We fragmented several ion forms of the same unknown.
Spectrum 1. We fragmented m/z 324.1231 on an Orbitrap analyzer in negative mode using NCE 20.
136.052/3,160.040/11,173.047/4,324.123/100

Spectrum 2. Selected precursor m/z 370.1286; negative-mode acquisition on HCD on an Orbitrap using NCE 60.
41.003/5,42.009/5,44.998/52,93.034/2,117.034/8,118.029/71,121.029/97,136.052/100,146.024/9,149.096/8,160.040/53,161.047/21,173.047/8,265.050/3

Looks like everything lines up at 325.1304 from 324.1231 as [M-H]-; 325.1304 from 370.1286 as [M+HCOO]- neutral.
Q: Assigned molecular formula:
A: C19H19NO4
Q: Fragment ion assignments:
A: from the [M+HCOO]- precursor, 173.047 C10H7NO2-, 161.047 C9H7NO2-, 160.040 C9H6NO2-, 136.052 C8H8O2-, 121.029 C7H5O2-
Q: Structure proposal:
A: c1c(CCNc2cc(=O)oc3ccccc23)ccc(OC)c1OC
